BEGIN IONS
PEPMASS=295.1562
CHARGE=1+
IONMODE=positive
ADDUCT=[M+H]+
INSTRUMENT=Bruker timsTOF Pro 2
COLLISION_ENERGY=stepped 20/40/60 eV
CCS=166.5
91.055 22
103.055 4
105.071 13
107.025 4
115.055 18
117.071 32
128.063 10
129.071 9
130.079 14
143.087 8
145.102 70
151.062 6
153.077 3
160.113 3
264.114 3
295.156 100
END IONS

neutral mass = 294.1481
precursor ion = C17H19N4O+
fragments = 145.102 C11H13+, 130.079 C10H10+, 129.071 C10H9+, 128.063 C10H8+, 117.071 C9H9+, 115.055 C9H7+, 105.071 C8H9+, 91.055 C7H7+
diagnostic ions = 91.055 = benzyl/tropylium
formula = C17H18N4O
rdbe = 11
groups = benzene ring, pyrimidine
smiles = Cc1noc2ncnc(NCC3CCCc4ccccc43)c12
name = 3-methyl-N-[(1,2,3,4-tetrahydronaphthalen-1-yl)methyl]-[1,2]oxazolo[5,4-d]pyrimidin-4-amine
